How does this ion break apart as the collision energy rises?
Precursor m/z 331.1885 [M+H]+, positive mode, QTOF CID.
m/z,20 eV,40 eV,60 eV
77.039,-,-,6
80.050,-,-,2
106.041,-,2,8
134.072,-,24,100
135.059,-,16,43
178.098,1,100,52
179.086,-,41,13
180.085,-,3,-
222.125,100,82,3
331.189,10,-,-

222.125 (C11H16N3O2+) rules the low-energy spectrum, and 134.072 (C7H8N3+) rules the high-energy one.
{"fragments": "222.125 C11H16N3O2+; 178.098 C9H12N3O+; 134.072 C7H8N3+", "formula": "C16H22N6O2", "smiles": "CC1Cc2c(C(=O)NCCn3cnnc3C3CC3)n[nH]c2C(C)O1"}
